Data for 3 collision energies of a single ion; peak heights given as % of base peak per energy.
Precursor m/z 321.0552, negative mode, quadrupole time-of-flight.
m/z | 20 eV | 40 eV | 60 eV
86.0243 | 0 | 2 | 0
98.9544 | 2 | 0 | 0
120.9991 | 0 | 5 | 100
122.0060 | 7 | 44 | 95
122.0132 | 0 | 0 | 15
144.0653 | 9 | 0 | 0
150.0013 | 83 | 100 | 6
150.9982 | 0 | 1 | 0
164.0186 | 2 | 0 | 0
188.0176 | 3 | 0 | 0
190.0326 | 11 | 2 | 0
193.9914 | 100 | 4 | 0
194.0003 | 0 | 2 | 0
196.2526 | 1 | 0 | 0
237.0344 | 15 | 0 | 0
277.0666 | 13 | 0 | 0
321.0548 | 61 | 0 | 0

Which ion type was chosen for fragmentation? [M-H]-
Main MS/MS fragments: 277.0666 C13H13N2O3S-, 237.0344 C10H9N2O3S-, 150.0013 C7H4NOS-, 122.0132 C5H2N2O2-, 122.0060 C6H4NS-, 120.9991 C6H3NS-
What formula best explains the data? C14H14N2O5S
Give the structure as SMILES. s1cccc1-c1ocnc1C(=O)N1CCOC(CC(=O)O)C1
